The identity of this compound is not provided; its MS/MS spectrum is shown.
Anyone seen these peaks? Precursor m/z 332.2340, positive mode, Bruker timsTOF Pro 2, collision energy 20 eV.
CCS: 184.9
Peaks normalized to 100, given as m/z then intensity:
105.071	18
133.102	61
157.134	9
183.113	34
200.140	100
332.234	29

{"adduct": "[M+H]+", "formula": "C19H29N3O2", "groups": "tertiary amine, urea, benzene ring, piperidine, morpholine", "smiles": "c1(C)ccc(C(CC)NC(=O)N2CCC3OCCN(C)C3C2)cc1", "name": "4-methyl-N-[1-(4-methylphenyl)propyl]-octahydro-2H-pyrido[4,3-b][1,4]oxazine-6-carboxamide"}
